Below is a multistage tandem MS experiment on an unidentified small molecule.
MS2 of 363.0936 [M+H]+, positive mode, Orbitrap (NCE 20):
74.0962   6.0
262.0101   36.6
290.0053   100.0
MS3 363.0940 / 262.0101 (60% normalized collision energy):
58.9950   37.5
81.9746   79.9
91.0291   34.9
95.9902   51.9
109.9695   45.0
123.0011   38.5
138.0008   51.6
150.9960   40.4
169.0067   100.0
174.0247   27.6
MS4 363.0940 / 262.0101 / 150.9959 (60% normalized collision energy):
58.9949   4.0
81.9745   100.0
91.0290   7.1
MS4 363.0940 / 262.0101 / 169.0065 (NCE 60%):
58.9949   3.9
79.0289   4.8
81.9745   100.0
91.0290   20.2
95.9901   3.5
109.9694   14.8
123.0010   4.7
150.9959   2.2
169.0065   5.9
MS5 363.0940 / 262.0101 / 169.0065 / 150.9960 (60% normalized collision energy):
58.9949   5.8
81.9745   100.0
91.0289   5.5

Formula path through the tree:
C16H19N4O2S2+, minus C5H11NO gives C11H8N3OS2+, minus C5H5NS gives C6H3N2OS+
FORMULA: C16H18N4O2S2
SMILES: CCN(CC)C(=O)Cn1nc(-c2cccs2)c2sc(C)nc2c1=O
